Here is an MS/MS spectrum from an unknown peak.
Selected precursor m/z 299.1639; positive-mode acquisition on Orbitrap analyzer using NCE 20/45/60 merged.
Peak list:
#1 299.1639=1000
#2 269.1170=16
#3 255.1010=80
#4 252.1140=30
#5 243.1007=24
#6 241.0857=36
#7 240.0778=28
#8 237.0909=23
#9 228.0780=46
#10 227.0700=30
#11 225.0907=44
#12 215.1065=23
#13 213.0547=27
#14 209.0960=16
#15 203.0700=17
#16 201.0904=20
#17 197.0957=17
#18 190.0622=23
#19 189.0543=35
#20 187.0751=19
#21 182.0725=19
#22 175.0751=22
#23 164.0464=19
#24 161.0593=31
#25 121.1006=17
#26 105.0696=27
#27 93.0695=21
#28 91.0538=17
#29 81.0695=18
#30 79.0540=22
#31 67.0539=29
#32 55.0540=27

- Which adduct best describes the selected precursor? [M+H-H2O]+
- What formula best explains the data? C19H24O4
- Pathway, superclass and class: Polyketides; Aromatic polyketides
- 2D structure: CCC(C)C=C(C)C=CC(=O)Cc1cc(O)c(C)c(O)c1C=O
- What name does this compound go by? 6-[(3E,5E,7S)-5,7-dimethyl-2-oxonona-3,5-dienyl]-2,4-dihydroxy-3-methylbenzaldehyde
- Organism(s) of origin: Penicillium sclerotiorum, Aspergillus nidulans
